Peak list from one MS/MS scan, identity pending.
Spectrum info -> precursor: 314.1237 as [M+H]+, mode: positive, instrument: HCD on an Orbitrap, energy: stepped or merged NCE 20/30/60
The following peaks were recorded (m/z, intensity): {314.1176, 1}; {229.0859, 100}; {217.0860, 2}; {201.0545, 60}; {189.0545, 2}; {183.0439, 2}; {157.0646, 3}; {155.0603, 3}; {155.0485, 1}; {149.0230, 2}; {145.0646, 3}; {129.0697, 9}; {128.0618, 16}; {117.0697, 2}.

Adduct [M+H]+ -> M = 314.1237 - 1.0073 = 313.1164 Da
5 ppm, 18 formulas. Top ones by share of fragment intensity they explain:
C9H16N9O2P -0.1 ppm, 19%
C13H17F2N5S -2.7 ppm, 95%
C8H20FN7OS2 +3.0 ppm, 19%
C15H15N5O3 -3.4 ppm, 100%
C13H14F3N5O +4.4 ppm, 18%
Since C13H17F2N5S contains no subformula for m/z 157.0646, and C15H15N5O3 yields C11H9O+, the latter is preferred.
Fragments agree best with C15H15N5O3, which has 11 rings plus double bonds and a -3.4 ppm error.
Going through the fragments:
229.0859 C14H13O3+, loss of CH3N5
201.0545 C12H9O3+, loss of C3H7N5
157.0646 C11H9O+, loss of C4H7N5O2
129.0697 C10H9+, loss of C5H7N5O3
128.0618 C10H8+, loss of C5H8N5O3
Which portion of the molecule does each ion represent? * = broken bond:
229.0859 *Cc1ccc(-c2ccc(C(=O)OCC)cc2)o1
157.0646 *Cc1ccc(-c2ccc(*)cc2)o1
Best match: c1cc(C(=O)OCC)ccc1-c1ccc(CNc2nn[nH]n2)o1 [C15H15N5O3]
